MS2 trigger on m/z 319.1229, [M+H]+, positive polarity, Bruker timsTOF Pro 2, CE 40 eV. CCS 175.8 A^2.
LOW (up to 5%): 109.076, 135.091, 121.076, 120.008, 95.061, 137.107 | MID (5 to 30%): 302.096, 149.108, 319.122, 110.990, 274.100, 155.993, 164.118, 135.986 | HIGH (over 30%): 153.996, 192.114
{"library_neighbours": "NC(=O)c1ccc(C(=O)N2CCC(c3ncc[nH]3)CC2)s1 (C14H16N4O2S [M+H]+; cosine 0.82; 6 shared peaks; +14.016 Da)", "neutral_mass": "318.1150", "formula": "C15H18N4O2S", "fragments": "302.096 C15H16N3O2S+; 192.114 C10H14N3O+; 153.996 C6H4NO2S+", "neutral_losses": "H3N (ammonia) to 302.096", "groups": "amide, piperidine, thiophene, imidazole", "smiles": "Cn1ccnc1C1CCCN(C(=O)c2cc(C(N)=O)cs2)C1"}
